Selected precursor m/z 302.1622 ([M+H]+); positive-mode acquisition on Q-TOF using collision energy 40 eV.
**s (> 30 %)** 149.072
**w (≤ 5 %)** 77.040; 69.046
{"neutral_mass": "301.1539", "precursor_ion": "C15H20N5O2+", "formula": "C15H19N5O2", "rdbe": "9", "groups": "amide; alcohol; pyrazole", "name": "N-[(1S,2R,3R)-3-hydroxy-2-(1H-pyrazol-1-yl)cyclobutyl]-4H,5H,6H,7H-pyrazolo[1,5-a]pyridine-2-carboxamide", "smiles": "O=C(NC1CC(O)C1n1cccn1)c1cc2n(n1)CCCC2"}
